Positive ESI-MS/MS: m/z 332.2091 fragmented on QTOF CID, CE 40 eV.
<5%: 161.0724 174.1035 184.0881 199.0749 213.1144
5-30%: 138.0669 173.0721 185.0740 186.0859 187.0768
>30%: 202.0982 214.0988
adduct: [M+H]+
formula: C17H25N5O2
precursor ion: C17H26N5O2+
fragments: 214.0988 C12H12N3O+; 174.1035 C10H12N3+; 173.0721 C10H9N2O+; 161.0724 C9H9N2O+; 138.0669 C6H8N3O+
smiles: COC1CCN(Cc2cn(C)nc2C(=O)NCCc2ccc[nH]2)C1
